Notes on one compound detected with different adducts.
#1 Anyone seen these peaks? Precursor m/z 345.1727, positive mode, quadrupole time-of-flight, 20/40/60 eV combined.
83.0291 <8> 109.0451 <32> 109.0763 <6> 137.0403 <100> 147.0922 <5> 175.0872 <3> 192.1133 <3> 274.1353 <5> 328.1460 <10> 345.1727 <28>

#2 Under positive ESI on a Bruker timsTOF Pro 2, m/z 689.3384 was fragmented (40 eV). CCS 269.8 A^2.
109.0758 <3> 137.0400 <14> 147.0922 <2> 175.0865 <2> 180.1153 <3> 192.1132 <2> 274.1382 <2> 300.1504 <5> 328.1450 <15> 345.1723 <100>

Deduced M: 344.1654 from 345.1727 as [M+H]+, 344.1656 from 689.3384 as [2M+H]+.
FORMULA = C18H21FN4O2
FRAGMENTS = from the [M+H]+ precursor, 328.1460 C18H19FN3O2+, 147.0922 C9H11N2+, 137.0403 C8H6FO+, 109.0763 C6H9N2+, 109.0451 C7H6F+
SMILES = Cc1cccc(C(=O)N2CC(C(N)=O)C(c3cnn(C)c3C)C2)c1F
